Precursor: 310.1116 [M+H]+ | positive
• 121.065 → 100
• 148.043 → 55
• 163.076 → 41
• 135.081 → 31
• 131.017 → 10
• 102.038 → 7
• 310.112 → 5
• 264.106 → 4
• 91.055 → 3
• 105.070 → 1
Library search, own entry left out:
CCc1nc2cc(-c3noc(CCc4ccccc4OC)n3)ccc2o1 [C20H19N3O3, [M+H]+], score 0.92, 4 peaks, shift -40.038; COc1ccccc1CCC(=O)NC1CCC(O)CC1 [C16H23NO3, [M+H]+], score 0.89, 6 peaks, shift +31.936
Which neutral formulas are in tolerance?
C8H16F5N5S (-1.1 ppm), C15H19NO4S (+2.7 ppm), C8H14ClF2N9 (+4.7 ppm), C14H22Cl2FNO (-6.2 ppm), C8H11F4N9 (-9.8 ppm); 42 CHNOPSFCl formulas within 10 ppm
What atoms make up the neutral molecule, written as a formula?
C15H19NO4S
Which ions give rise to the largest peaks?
264.106 C14H18NO2S+, 163.076 C10H11O2+, 148.043 C5H10NO2S+, 135.081 C9H11O+, 131.017 C5H7O2S+, 121.065 C8H9O+, 102.038 C4H8NS+, 91.055 C7H7+
Annotated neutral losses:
CH2O2 (formic acid (or H2O + CO)) to 264.106
Degrees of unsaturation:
7
Functional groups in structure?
carboxylic acid; amide; methoxy; thioether; benzene ring
Tentative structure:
COc1ccccc1CCC(=O)NC1(C(=O)O)CCSC1
Instrument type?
Bruker timsTOF Pro 2
CE:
20 eV
CCS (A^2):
163.5
